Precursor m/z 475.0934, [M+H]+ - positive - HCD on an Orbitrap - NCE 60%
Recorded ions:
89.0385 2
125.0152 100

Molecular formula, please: C22H20Cl2N4O4
Does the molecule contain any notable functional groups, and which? alcohol, benzene ring, imidazole, pyrimidine, aryl chloride
Structure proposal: C(CO)Cn1c(=O)c2c(nc(Oc3cccc(Cl)c3)n2Cc2ccc(Cl)cc2)n(C)c1=O
